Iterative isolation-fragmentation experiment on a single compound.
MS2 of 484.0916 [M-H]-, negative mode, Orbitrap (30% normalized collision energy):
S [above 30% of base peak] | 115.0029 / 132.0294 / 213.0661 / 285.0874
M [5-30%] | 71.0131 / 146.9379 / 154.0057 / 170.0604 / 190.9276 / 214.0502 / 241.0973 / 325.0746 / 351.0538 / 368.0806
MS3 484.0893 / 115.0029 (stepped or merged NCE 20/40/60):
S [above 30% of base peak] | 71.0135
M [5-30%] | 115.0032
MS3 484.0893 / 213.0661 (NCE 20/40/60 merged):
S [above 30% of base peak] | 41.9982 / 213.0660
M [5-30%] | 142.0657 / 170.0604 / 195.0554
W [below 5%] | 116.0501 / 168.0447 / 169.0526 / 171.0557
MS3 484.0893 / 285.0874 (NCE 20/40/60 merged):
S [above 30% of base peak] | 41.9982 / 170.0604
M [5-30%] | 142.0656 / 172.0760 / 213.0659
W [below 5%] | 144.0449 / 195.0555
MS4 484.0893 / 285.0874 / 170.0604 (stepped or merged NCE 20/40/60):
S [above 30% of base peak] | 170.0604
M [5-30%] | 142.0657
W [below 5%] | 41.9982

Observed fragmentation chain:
C23H19ClN3O7-, minus C19H16ClN3O3 gives C4H3O4-
C23H19ClN3O7-, minus C11H10ClNO5 gives C12H9N2O2-
C23H19ClN3O7-, minus C8H6ClNO3 gives C15H13N2O4-, minus C4H5NO3 gives C11H8NO-
1. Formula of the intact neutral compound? C23H20ClN3O7
2. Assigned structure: O=C(O)CC(NC(=O)C(Cc1cc(=O)[nH]c2ccccc12)NC(=O)c1ccc(Cl)cc1)C(=O)O
